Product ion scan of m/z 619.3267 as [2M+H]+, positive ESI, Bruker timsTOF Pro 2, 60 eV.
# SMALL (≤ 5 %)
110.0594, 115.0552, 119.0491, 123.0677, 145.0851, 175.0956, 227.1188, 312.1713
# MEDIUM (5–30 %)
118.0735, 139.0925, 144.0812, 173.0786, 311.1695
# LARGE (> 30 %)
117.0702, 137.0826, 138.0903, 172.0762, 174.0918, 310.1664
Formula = C17H19N5O
Smiles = Cc1ccc(-c2nc(CN3CCn4c(C)nnc4C3)co2)cc1
